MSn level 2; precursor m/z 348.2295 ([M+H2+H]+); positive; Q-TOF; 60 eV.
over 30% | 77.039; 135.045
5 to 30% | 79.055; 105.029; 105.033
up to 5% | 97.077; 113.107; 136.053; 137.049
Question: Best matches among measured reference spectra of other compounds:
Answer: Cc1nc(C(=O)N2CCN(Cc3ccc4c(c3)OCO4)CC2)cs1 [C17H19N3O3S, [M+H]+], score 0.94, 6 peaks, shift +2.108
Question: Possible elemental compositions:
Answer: C19H27N3O3 (+3.9 ppm), C16H31N3O3S (-5.9 ppm), C19H30ClF2N (+8.9 ppm); 27 CHNOPSFCl formulas within 10 ppm
Question: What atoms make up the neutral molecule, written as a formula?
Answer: C19H27N3O3
Question: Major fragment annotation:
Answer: 135.045 C8H7O2+, 105.033 C7H5O+, 97.077 C5H9N2+, 79.055 C6H7+, 77.039 C6H5+
Question: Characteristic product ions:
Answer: 135.045 = methylenedioxybenzyl or methoxybenzoyl, 77.039 = phenyl
Question: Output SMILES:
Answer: CC(NC(=O)CN1CCN(Cc2ccc3c(c2)OCO3)CC1)C1CC1
